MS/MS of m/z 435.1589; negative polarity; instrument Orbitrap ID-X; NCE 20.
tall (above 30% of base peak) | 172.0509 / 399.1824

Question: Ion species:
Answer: [M+Cl]-
Question: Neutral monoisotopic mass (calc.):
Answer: 400.1899
Question: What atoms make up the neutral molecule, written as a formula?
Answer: C24H24N4O2
Question: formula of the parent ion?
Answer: C24H24ClN4O2-
Question: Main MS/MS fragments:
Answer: 399.1824 C24H23N4O2-, 172.0509 C9H6N3O-
Question: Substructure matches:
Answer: amide, alcohol, benzene ring, pyridine, imidazole
Question: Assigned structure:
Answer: O=C(CCc1nc2ncccc2[nH]1)N(Cc1ccccc1)CC(O)c1ccccc1
